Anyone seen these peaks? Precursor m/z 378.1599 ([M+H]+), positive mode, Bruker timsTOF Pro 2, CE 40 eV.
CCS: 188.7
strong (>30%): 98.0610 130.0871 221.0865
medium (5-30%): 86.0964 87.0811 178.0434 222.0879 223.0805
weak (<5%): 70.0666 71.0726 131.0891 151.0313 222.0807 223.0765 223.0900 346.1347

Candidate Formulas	C17H23N5O3S (+1.2 ppm), C15H25F2N5S2 (+1.8 ppm), C11H24N9O2PS (+4.0 ppm), C14H22ClF2N7O (-4.3 ppm), C16H28Cl2F3NO (+6.9 ppm); 93 CHNOPSFCl formulas within 10 ppm
Formula	C17H23N5O3S
Precursor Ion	C17H24N5O3S+
Groups	amide, methoxy, carbamate, pyridine, piperazine, thiazole
Smiles	COC(=O)NC(C(=O)N1CCN(c2nc3cccnc3s2)CC1)C(C)C
